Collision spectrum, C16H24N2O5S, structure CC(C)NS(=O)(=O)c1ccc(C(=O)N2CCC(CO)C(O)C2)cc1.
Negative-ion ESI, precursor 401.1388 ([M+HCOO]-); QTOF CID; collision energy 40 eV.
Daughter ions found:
191.119:6 198.059:30[C9H12NO2S-] 226.054:14[C10H12NO3S-] 243.150:25 255.080:16[C11H15N2O3S-] 261.160:11 283.075:13[C12H15N2O4S-] 291.171:22 297.128:11[C14H21N2O3S-] 307.112:16[C15H19N2O3S-] 325.123:22[C15H21N2O4S-] 355.132:100[C16H23N2O5S-]
CCS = 187.3
